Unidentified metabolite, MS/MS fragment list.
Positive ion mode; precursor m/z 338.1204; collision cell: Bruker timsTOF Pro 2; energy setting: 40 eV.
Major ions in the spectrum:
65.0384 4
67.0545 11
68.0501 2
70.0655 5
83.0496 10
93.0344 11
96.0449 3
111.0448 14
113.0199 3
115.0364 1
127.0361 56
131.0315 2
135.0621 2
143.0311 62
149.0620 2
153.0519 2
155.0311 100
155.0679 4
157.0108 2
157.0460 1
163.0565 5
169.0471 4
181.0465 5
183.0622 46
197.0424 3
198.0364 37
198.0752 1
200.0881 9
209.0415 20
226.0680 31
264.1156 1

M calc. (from [M+H]+): 338.1204 - 1.0073 = 337.1131 Da
Within 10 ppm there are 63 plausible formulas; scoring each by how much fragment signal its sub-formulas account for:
C10H17F2N7O2S -0.4 ppm, 100%
C12H15N7O5 -1.0 ppm, 100%
C17H17F2NO4 +1.7 ppm, 100%
Coverage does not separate C17H17F2NO4 from C12H15N7O5; the formula is C17H17F2NO4 (+1.7 ppm, RDBE 9).
What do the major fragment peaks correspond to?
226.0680 C11H10F2NO2+, loss of C6H8O2
209.0415 C11H7F2O2+, loss of C6H11NO2
198.0364 C9H6F2NO2+, loss of C8H12O2
183.0622 C10H9F2O+, loss of C7H9NO3
155.0311 C8H5F2O+, loss of C9H13NO3
143.0311 C7H5F2O+, loss of C10H13NO3
127.0361 C7H5F2+, loss of C10H13NO4
83.0496 C5H7O+, loss of C12H11F2NO3
67.0545 C5H7+, loss of C12H11F2NO4
The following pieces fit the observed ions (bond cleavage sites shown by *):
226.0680 *C(=O)N1CCC(Oc2cc(F)cc(F)c2)C1
183.0622 *CCC(C*)Oc1cc(F)cc(F)c1
143.0311 *C(*)Oc1cc(F)cc(F)c1
67.0545 *C1(*)CC=CC1
Our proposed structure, N1(C(=O)C2(C(=O)O)CC=CC2)CCC(Oc2cc(F)cc(F)c2)C1, matches the formula C17H17F2NO4.
